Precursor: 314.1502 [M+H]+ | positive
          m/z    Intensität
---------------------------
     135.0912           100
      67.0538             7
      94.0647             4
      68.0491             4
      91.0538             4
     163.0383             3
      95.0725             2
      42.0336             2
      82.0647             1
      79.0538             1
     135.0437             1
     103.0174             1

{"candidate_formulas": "C9H21ClFN7O2 (0.0 ppm), C17H19N3O3 (+0.9 ppm), C14H20FN3O4 (-2.7 ppm), C14H26ClF2NS (-4.3 ppm); 17 CHNOPSFCl formulas within 5 ppm", "formula": "C17H19N3O3", "fragments": "163.0383 C9H7O3+, 135.0912 C8H11N2+, 94.0647 C6H8N+, 91.0538 C7H7+", "groups": "ester; amide; methoxy; benzene ring; pyrazole", "smiles": "COC(=O)c1ccc(C(=O)NCc2cc(C3CC3)n(C)n2)cc1", "instrument": "Orbitrap ID-X", "collision_energy": "NCE 60"}
